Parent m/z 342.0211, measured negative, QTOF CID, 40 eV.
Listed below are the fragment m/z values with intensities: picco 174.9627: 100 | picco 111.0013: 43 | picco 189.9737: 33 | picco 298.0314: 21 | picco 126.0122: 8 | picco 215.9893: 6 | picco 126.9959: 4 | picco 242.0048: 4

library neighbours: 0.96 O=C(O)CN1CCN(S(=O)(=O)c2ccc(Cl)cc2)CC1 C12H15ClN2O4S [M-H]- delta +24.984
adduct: [M-H]-
neutral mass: 343.0281
candidate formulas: C14H14ClNO5S (+0.7 ppm), C12H5N7O6 (-5.1 ppm), C14H11ClFNO6 (+7.2 ppm); 113 CHNOPSFCl formulas within 10 ppm
formula: C14H14ClNO5S
precursor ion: C14H13ClNO5S-
smiles: O=S(=O)(NC1CC2OC1C1CC21)c1ccc(C(=O)O)cc1Cl
